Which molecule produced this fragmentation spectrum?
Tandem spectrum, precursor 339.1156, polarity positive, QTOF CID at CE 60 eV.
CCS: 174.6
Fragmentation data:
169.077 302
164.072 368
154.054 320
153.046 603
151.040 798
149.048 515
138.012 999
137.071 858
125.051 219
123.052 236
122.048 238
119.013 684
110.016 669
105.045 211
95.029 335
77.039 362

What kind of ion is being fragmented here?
[M+H]+
Molecular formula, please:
C16H16F2N2O4
Best-matching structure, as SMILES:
COc1ccc(N(C)C(=O)c2cccc(OC)c2OC(F)F)cn1
